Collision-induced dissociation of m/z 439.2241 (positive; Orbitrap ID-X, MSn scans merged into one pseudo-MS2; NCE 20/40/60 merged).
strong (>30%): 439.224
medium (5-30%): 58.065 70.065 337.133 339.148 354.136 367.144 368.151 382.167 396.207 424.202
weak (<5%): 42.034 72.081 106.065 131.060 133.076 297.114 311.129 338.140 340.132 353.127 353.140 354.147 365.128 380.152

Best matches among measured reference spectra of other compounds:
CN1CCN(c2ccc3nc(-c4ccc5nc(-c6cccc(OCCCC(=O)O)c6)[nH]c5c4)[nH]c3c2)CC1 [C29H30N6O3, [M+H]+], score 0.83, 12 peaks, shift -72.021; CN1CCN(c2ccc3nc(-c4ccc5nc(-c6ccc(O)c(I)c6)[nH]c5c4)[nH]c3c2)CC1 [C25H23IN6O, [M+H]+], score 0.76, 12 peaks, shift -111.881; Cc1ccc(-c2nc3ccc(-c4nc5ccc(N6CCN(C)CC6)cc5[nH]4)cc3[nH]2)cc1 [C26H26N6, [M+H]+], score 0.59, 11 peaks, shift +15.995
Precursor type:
[M+H]+
Formulas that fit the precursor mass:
C26H26N6O (0.0 ppm), C28H29F3O (-0.5 ppm), C20H33F3N2O3S (+1.0 ppm), C25H36ClFOS (+2.0 ppm), C25H30F4O2 (-3.1 ppm); 68 CHNOPSFCl formulas within 5 ppm
Formula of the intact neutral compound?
C26H26N6O
Fragmentation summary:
424.202 C25H24N6O+; 382.167 C23H20N5O+; 354.136 C21H16N5O+
Characteristic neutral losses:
CH3 (a methyl radical) to 424.202
In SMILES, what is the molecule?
COc1ccc(-c2nc3ccc(-c4nc5ccc(N6CCN(C)CC6)cc5[nH]4)cc3[nH]2)cc1
